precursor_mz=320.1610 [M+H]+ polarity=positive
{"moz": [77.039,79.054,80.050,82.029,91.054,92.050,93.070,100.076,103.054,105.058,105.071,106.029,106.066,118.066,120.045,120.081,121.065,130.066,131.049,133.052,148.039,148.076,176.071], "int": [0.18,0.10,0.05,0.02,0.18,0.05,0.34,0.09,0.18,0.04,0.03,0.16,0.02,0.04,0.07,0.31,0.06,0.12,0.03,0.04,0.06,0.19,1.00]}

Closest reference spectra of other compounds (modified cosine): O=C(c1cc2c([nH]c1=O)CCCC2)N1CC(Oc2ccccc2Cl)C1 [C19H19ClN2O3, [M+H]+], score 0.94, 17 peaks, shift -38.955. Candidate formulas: C16H21N3O4 (+1.6 ppm), C9H18F5N7 (-2.1 ppm), C14H23F2N3OS (+2.3 ppm), C12H25F3NO3P (+4.1 ppm); 30 CHNOPSFCl formulas within 10 ppm. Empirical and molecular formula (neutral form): C16H21N3O4. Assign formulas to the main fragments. 176.071 C10H10NO2+, 148.076 C9H10NO+, 130.066 C9H8N+, 120.081 C8H10N+, 106.029 C6H4NO+. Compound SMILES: NC(=O)C1(O)CCCN(C(=O)c2cc3c([nH]c2=O)CCCC3)C1. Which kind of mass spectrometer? Bruker timsTOF Pro 2. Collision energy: 60 eV. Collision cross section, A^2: 173.4.
